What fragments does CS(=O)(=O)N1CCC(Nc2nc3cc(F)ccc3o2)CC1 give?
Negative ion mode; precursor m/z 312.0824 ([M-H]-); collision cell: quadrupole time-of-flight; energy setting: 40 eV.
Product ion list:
strong (>30%): 150.023 234.105 [C12H13FN3O-]
medium (5-30%): 151.030
weak (<5%): 177.047 [C9H6FN2O-]
CCS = 172.3
